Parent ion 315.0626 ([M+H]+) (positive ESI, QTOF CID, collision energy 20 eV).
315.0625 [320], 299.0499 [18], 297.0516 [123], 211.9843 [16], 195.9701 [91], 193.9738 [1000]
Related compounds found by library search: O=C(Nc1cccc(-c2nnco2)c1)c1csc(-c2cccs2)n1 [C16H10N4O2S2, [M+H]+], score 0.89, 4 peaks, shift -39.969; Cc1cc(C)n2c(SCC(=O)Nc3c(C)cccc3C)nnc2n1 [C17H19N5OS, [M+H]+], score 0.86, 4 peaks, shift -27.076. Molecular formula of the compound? C16H14N2OS2. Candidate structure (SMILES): Cc1ccc(C)c(NC(=O)c2csc(-c3cccs3)n2)c1. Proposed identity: N-(2,5-dimethylphenyl)-2-(thiophen-2-yl)-1,3-thiazole-4-carboxamide.
